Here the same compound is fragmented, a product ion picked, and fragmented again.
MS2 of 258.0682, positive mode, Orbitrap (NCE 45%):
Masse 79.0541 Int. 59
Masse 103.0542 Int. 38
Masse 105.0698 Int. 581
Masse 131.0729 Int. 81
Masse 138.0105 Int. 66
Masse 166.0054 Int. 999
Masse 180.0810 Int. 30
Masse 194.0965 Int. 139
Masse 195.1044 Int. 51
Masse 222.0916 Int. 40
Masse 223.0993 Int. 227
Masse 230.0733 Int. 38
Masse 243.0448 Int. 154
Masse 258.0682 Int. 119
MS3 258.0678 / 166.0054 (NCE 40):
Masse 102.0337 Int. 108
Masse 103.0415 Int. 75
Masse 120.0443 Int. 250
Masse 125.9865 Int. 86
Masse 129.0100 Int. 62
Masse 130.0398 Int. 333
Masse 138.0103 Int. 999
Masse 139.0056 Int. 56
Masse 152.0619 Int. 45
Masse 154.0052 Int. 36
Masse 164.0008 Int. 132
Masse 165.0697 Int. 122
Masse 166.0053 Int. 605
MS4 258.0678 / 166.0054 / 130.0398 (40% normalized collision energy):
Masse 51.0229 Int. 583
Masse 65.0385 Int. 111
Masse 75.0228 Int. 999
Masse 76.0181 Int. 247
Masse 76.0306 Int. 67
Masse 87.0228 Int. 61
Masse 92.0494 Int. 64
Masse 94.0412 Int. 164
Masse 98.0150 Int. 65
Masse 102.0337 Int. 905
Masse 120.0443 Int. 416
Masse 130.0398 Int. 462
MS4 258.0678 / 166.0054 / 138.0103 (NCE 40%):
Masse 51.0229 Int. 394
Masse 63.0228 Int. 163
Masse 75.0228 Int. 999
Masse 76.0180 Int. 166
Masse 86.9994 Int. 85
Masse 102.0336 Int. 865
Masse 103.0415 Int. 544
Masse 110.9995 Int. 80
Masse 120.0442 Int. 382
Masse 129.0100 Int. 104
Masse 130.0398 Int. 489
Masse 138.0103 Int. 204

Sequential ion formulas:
C15H13ClNO+, minus C7H8 gives C8H5ClNO+, minus CO gives C7H5ClN+
1. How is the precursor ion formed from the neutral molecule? [M+H]+
2. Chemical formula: C15H12ClNO
3. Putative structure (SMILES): Cc1ccc(C2=Nc3ccc(Cl)cc3OC2)cc1
